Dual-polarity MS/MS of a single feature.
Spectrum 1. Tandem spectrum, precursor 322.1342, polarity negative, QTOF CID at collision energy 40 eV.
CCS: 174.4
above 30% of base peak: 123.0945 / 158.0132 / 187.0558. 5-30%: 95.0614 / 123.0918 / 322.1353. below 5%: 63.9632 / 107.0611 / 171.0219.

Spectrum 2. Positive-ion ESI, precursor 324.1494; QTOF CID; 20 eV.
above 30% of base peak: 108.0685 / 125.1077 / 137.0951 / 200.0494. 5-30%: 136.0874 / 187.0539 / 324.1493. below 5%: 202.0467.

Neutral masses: 323.1415 from 322.1342 as [M-H]-; 323.1421 from 324.1494 as [M+H]+.
{"formula": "C14H21N5O2S", "fragments": "from the [M+H]+ precursor, 200.0494 C7H10N3O2S+; 187.0539 C7H11N2O2S+; 136.0874 C7H10N3+; 125.1077 C7H13N2+; 108.0685 C6H8N2+", "smiles": "n1c(C)c(S(=O)(=O)Nc2cccnc2N(C)C)c(C)n1CC"}
